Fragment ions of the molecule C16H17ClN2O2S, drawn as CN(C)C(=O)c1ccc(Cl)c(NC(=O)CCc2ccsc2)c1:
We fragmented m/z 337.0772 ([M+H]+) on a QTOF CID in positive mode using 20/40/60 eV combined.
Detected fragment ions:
# big peaks, above 30% of base peak
97.011 [C5H5S+] 154.006 [C7H5ClNO+] 199.064 [C9H12ClN2O+] 256.043 [C14H10NO2S+] 292.020 [C14H11ClNO2S+] 337.078 [C16H18ClN2O2S+]
# mid-size peaks, 5-30%
72.045 [C3H6NO+] 90.035 [C6H4N+] 111.027 [C6H7S+] 121.011 [C7H5S+] 126.011 [C6H5ClN+] 228.048 [C13H10NOS+]
# small peaks, below 5%
131.037 159.031 301.102 [C16H17N2O2S+]
